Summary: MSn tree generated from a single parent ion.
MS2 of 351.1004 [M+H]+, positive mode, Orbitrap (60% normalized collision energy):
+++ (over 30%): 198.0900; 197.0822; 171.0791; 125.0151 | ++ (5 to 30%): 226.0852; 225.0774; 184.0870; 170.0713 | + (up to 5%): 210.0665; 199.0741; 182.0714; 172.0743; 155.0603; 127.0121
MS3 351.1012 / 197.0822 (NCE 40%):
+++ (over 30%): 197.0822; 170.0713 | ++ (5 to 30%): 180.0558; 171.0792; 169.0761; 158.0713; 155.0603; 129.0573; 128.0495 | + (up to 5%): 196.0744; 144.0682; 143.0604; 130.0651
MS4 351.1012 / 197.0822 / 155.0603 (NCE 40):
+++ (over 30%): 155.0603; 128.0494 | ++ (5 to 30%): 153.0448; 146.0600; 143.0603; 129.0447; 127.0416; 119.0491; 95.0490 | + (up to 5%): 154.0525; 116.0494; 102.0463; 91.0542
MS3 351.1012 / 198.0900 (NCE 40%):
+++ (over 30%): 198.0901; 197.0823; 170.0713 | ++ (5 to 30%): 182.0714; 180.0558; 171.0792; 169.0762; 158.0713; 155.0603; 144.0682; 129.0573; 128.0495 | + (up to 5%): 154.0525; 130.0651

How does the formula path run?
C19H16ClN4O+, minus C8H7ClO gives C11H9N4+, minus CH2N2 gives C10H7N2+
C19H16ClN4O+, minus C8H6ClO gives C11H10N4+
1. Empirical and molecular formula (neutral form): C19H15ClN4O
2. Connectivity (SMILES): c1(N)n[nH]c2cc(-c3ccc(=O)n(Cc4cccc(Cl)c4)c3)ccc12
